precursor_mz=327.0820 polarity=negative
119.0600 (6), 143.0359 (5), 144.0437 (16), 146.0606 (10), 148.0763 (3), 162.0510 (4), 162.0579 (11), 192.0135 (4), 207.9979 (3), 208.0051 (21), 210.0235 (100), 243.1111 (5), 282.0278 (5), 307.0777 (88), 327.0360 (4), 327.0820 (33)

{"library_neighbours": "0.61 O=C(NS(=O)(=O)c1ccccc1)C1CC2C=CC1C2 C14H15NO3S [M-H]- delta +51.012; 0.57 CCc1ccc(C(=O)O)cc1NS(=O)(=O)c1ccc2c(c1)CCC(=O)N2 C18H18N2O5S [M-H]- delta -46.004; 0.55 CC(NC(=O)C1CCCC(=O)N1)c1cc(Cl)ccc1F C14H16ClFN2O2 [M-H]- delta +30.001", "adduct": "[M-H]-", "formula": "C14H17FN2O4S", "neutral_losses": "FH (hydrogen fluoride) to 307.0777", "rdbe": "7", "groups": "lactam, alcohol, sulfonamide, benzene ring, pyrrolidine", "smiles": "O=C1NCCc2ccc(S(=O)(=O)N3CC(F)CC3CO)cc21", "instrument": "Bruker timsTOF Pro 2", "collision_energy": "20/40/60 eV combined", "ccs": "172.0"}
